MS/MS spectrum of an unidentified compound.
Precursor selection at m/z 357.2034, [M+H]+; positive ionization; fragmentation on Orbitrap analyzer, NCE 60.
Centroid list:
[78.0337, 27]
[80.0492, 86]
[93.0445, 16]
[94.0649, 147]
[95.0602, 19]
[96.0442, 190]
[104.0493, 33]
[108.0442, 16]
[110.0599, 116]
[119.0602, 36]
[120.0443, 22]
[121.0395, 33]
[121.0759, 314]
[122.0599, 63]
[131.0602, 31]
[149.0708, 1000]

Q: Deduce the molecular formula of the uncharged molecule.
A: C18H24N6O2
Q: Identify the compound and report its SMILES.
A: CN(C)c1ncccc1C(=O)NCC1CCC(c2nc(C3CC3)n[nH]2)O1
